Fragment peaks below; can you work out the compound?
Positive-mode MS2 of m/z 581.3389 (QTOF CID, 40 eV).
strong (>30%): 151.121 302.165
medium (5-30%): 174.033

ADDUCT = [2M+Na]+
NEUTRAL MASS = 279.1747
PRECURSOR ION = C30H44F2N6NaO2+
FRAGMENTS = 151.121 C7H16N2Na+
FORMULA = C15H22FN3O
GROUPS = tertiary amine; urea; benzene ring; piperidine; aryl fluoride
SMILES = N(Cc1ccccc1F)C(=O)N(C)C1CCN(C)CC1
